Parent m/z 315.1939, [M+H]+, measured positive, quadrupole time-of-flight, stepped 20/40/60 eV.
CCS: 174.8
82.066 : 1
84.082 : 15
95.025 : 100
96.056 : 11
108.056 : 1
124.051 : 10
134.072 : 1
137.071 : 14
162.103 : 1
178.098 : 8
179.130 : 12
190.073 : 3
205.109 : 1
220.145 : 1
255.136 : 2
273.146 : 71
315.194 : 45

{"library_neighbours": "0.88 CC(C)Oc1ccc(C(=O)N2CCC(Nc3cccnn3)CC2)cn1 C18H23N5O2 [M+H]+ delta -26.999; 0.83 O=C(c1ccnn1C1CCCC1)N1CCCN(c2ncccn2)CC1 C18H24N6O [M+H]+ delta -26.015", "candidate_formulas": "C16H22N6O (+3.5 ppm), C12H27FN2O6 (+4.2 ppm), C18H28F2S (-4.3 ppm), C21H24F2 (+6.4 ppm), C18H31ClS (+9.9 ppm); 22 CHNOPSFCl formulas within 10 ppm", "formula": "C16H22N6O", "fragments": "273.146 C13H17N6O+, 179.130 C9H15N4+, 137.071 C7H9N2O+, 95.025 C4H3N2O+, 84.082 C5H10N+", "smiles": "CC(C)n1nccc1C(=O)N1CCC(Nc2cccnn2)CC1"}
